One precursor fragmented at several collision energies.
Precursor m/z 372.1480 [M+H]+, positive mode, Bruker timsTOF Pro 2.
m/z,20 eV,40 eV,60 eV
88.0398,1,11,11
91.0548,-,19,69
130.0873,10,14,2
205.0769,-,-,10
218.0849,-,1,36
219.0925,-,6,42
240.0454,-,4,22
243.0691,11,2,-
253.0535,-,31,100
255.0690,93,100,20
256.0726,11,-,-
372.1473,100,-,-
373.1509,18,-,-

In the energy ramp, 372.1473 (C20H23ClN3O2+) starts as the base peak and 253.0535 (C15H10ClN2+) ends as it.
Formula	C20H22ClN3O2
Smiles	CC(C)N(CC(=O)O)Cc1nc2cc(Cl)ccc2n1Cc1ccccc1
